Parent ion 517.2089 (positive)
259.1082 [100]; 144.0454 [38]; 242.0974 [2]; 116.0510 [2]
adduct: [2M+H]+
formula: C14H14N2O3
fragments: 259.1082 C14H15N2O3+, 144.0454 C9H6NO+
smiles: O=C(O)CN(C(=O)c1ccc2[nH]ccc2c1)C1CC1
instrument: Bruker timsTOF Pro 2
collision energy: 20 eV
ccs: 215.3
